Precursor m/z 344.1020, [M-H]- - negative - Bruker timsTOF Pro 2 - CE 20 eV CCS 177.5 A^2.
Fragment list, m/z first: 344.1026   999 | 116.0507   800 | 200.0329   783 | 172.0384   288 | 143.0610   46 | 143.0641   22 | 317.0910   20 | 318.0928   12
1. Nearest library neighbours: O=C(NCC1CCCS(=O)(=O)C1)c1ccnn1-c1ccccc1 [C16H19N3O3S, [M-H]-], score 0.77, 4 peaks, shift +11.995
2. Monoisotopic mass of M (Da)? 345.1089
3. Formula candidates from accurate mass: C18H14F3N3O (+1.1 ppm), C14H16N7O2P (-3.0 ppm), C16H19N5S2 (+3.2 ppm), C12H19N5O5S (-4.1 ppm); 76 CHNOPSFCl formulas within 10 ppm
4. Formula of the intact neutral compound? C18H14F3N3O
5. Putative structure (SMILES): O=C(NCc1cccc(C(F)(F)F)c1)c1ccccc1-n1cccn1
